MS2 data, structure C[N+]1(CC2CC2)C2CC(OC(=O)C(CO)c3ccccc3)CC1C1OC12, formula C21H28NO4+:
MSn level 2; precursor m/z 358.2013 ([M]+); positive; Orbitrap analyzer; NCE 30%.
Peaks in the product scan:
55.054	19	C4H7+
121.065	64	C8H9O+
122.096	45	C8H12N+
138.091	100	C8H12NO+
140.107	31	C8H14NO+
152.107	14	C9H14NO+
156.102	44	C8H14NO2+
192.138	29	C12H18NO+
210.149	74	C12H20NO2+
288.160	22	C17H22NO3+
304.155	16	C17H22NO4+
358.202	14	C21H28NO4+
